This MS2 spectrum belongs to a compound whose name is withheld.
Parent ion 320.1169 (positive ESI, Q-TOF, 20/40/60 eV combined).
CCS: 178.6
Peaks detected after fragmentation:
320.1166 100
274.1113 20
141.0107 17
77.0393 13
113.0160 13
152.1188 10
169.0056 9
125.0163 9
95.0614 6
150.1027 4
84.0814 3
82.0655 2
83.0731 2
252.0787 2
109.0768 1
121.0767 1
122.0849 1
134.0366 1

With [M+H]+ as the ion type, we get M = 320.1169 - 1.0073 = 319.1096.
Elemental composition C16H18ClN3O2 (+2.7 ppm, RDBE 9), picked from 55 formulas within 10 ppm.
Observed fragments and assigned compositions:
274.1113 C15H17ClN3+, loss of formic acid (or H2O + CO) (CH2O2)
152.1188 C8H14N3+, loss of C8H5ClO2
141.0107 C7H6ClO+, loss of C9H13N3O
113.0160 C6H6Cl+, loss of C10H13N3O2
77.0393 C6H5+, loss of C10H14ClN3O2; phenyl
Portions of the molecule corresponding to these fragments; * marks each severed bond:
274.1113 *C(c1cccc(Cl)c1)N1CCC(c2cn[nH]c2)CC1
152.1188 *N1CCC(c2cn[nH]c2)CC1
113.0160 *c1cccc(Cl)c1
77.0393 *c1cccc(*)c1
So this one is 2-(3-chlorophenyl)-2-[4-(1H-pyrazol-4-yl)piperidin-1-yl]acetic acid, C16H18ClN3O2, with SMILES O=C(O)C(c1cccc(Cl)c1)N1CCC(c2cn[nH]c2)CC1.
